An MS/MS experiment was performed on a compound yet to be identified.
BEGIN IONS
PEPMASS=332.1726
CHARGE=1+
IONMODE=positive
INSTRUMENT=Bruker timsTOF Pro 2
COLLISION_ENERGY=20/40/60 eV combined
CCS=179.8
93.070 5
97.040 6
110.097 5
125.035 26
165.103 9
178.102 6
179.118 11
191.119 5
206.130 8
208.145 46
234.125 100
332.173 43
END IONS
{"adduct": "[M+H]+", "fragments": "234.125 C12H16N3O2+; 208.145 C11H18N3O+; 179.118 C10H15N2O+; 165.103 C9H13N2O+; 125.035 C5H5N2O2+", "formula": "C16H21N5O3", "smiles": "CCc1nnc(C23CCCC2CN(C(=O)c2c[nH]c(=O)n2C)C3)o1"}
